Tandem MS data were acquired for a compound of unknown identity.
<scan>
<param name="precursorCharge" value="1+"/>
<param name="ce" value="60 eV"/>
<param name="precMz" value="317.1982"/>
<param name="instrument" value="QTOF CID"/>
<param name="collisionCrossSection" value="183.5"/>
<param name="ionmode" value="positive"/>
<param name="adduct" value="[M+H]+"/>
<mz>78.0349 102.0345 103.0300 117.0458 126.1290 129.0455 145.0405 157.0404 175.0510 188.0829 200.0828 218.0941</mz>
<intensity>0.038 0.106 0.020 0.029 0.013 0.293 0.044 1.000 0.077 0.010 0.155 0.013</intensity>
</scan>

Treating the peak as [M+H]+ leaves a neutral of 317.1982 - 1.0073 = 316.1909 Da.
My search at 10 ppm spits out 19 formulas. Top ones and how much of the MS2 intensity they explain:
C8H26FN8O2P +2.8 ppm, 5%
C17H24N4O2 +3.2 ppm, 97%
C10H21FN10O +8.0 ppm, 9%
C22H24N2 -9.6 ppm, 25%
Anyone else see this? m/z 157.0404 fits C9H5N2O+ from C17H24N4O2 but nothing from C22H24N2.
With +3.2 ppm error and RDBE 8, C17H24N4O2 fits the fragments better than the alternatives.
Reading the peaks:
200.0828 C11H10N3O+, loss of C6H15NO
175.0510 C9H7N2O2+, loss of C8H18N2
157.0404 C9H5N2O+, loss of C8H20N2O
129.0455 C8H5N2+, loss of C9H20N2O2
102.0345 C7H4N+, loss of C10H21N3O2
Final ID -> CC1(C)CCN(CCNC(=O)c2ccc3[nH]c(CO)nc3c2)C1 | C17H24N4O2
